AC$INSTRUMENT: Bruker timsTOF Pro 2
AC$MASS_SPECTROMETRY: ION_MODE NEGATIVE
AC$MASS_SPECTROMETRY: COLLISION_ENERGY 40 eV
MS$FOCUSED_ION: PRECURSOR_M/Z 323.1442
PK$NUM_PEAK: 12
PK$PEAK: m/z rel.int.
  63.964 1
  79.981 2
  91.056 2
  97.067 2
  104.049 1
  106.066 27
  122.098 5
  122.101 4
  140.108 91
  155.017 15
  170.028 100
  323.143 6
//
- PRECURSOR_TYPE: [M-H]-
- Composition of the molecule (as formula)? C16H24N2O3S
- What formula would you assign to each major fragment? 170.028 C7H8NO2S-, 155.017 C7H7O2S-, 140.108 C8H14NO-, 122.098 C8H12N-, 106.066 C7H8N-
- Functional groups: amide, sulfonamide, benzene ring
- Predicted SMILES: Cc1ccc(S(=O)(=O)NCCC(=O)NC2CCCCC2)cc1
